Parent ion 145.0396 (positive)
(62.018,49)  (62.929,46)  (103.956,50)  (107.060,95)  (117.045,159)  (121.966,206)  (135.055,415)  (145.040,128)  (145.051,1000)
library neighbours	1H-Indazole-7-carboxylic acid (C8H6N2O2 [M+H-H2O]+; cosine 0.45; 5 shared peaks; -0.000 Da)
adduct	[M+H-H2O]+
neutral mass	162.0429
formula	C8H6N2O2
precursor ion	C8H5N2O+
instrument	Orbitrap ID-X
collision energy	NCE 20
